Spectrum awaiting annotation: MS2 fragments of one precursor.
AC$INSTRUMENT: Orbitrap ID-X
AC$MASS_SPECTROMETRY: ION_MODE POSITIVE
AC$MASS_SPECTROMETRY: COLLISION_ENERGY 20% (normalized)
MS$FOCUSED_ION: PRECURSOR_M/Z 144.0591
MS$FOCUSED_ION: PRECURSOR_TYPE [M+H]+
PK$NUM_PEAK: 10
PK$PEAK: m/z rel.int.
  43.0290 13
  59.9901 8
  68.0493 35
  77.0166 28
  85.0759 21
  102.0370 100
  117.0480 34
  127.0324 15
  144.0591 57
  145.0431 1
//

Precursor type [M+H]+; M(neutral) = 144.0591 - 1.0073 = 143.0518 Da.
Searching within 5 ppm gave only C5H9N3S (+0.7 ppm, RDBE 3), so the assignment is unambiguous.
My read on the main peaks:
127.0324 C5H7N2S+, loss of ammonia (H3N)
117.0480 C4H9N2S+, loss of hydrogen cyanide (CHN)
102.0370 C4H8NS+, loss of CH2N2
77.0166 CH5N2S+, loss of C4H5N
68.0493 C4H6N+, loss of CH4N2S
59.9901 CH2NS+, loss of C4H8N2
43.0290 CH3N2+, loss of C4H7NS
Into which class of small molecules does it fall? Organosulfur compounds > Isothioureas
So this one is Kevetrin, C5H9N3S, with SMILES N#CCCCSC(=N)N.
